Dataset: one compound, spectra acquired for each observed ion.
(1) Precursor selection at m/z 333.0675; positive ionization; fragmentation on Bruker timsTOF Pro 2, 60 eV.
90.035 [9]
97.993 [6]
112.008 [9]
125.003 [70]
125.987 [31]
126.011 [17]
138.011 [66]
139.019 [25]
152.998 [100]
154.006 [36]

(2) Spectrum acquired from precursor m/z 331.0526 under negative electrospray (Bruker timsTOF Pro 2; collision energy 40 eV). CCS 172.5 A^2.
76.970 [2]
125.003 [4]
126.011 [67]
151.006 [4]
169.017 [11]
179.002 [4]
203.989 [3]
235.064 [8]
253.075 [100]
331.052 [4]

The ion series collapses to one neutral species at 332.0602 from 333.0675 as [M+H]+; 332.0599 from 331.0526 as [M-H]-.
- Which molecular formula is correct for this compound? C13H17ClN2O4S
- Assign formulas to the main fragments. from the [M+H]+ precursor, 154.006 C7H5ClNO+; 138.011 C7H5ClN+; 126.011 C6H5ClN+; 90.035 C6H4N+
- Propose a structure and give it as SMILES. CS(=O)(=O)Nc1ccc(Cl)cc1C(=O)NCC1CCCO1
- Best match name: 5-chloro-2-methanesulfonamido-N-[(oxolan-2-yl)methyl]benzamide
